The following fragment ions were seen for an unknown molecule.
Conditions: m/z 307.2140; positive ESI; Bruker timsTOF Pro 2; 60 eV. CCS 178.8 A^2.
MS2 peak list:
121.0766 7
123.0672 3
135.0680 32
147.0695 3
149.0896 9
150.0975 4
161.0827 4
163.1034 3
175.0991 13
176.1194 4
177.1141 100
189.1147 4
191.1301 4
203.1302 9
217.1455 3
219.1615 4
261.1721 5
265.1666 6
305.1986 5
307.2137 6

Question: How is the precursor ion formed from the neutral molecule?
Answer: [M+H]+
Question: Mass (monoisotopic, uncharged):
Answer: 306.2056
Question: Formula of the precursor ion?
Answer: C16H27N4O2+
Question: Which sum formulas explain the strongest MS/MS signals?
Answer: 265.1666 C13H21N4O2+; 261.1721 C14H21N4O+; 203.1302 C11H15N4+; 189.1147 C10H13N4+; 177.1141 C9H13N4+; 175.0991 C9H11N4+; 161.0827 C8H9N4+; 135.0680 C6H7N4+
Question: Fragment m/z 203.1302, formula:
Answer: C11H15N4+
Question: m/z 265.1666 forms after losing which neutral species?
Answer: C3H6
Question: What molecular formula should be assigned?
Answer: C16H26N4O2
Question: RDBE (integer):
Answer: 6
Question: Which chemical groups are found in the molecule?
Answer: methoxy, aniline nitrogen, morpholine, pyrrolidine, pyrimidine
Question: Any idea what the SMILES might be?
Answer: COCC1CN(c2cc(N3CCCC3)ncn2)CC(C)(C)O1
Question: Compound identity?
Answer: 6-(methoxymethyl)-2,2-dimethyl-4-[6-(pyrrolidin-1-yl)pyrimidin-4-yl]morpholine
